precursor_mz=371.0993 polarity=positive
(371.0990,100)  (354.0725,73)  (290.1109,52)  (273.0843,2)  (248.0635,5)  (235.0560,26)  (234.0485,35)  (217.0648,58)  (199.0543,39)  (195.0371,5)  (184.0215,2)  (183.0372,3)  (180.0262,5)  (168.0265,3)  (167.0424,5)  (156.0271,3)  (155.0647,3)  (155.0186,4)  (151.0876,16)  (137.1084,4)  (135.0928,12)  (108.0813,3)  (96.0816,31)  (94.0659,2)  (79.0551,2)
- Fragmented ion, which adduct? [M+H]+
- Neutral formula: C15H16F2N4O3S
- Annotated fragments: 354.0725 C15H14F2N3O3S+
- Losses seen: H3N (ammonia) to 354.0725
- Suggested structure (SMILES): C1(C)CCCc2nc(S(=O)(=O)Nc3cc(F)c(F)cc3C(N)=O)cn21
- Instrument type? Bruker timsTOF Pro 2
- CE: 20/40/60 eV combined
- Collision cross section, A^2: 179.3
